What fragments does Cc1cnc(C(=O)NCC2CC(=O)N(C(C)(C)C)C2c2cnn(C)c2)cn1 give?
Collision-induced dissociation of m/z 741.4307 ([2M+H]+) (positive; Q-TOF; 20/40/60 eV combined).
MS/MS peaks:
m/z        Int. [%]   Ion
133.077    3          C8H9N2+
150.067    13         C7H8N3O+
161.072    6          C9H9N2O+
166.098    9          C8H12N3O+
178.098    90         C9H12N3O+
222.160    11         C12H20N3O+
234.161    55         C13H20N3O+
298.129    3          C15H16N5O2+
315.156    4          C15H19N6O2+
371.220    100        C19H27N6O2+
